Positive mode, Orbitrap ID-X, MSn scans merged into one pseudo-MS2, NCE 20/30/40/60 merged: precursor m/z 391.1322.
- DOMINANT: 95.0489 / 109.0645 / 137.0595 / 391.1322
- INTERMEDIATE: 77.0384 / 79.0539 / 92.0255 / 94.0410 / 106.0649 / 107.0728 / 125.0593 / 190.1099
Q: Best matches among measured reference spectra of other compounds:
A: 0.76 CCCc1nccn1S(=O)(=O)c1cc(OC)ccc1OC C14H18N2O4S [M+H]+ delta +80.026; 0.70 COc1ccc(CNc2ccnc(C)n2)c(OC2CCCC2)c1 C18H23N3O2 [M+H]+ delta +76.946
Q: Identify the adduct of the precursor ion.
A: [M+H]+
Q: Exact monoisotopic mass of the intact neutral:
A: 390.1249
Q: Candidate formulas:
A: C19H22N2O5S (0.0 ppm), C11H24ClFN6O4S (-0.8 ppm), C12H16F6N6O2 (+2.6 ppm); 79 CHNOPSFCl formulas within 5 ppm
Q: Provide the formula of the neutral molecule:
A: C19H22N2O5S
Q: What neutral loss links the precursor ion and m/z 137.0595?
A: C11H14N2O3S
Q: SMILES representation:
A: COc1ccc(OC)c(S(=O)(=O)NCC2CC(=O)N(c3ccccc3)C2)c1
